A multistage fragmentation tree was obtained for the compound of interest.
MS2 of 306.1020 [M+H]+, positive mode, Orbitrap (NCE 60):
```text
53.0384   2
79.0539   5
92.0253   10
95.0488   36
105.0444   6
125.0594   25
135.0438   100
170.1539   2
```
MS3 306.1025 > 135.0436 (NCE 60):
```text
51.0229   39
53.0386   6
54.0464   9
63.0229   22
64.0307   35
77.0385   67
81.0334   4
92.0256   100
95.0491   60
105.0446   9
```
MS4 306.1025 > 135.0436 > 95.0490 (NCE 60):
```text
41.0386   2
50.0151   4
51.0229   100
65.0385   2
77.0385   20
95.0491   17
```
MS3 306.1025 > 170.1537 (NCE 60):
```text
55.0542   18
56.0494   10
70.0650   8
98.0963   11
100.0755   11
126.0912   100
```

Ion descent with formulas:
C13H16N5O2S+ -(C5H9N5S)-> C8H7O2+ -(C2O)-> C6H7O+
FORMULA	C13H15N5O2S
SMILES	COc1ccc(C(=O)N2CCSCC2c2nn[nH]n2)cc1
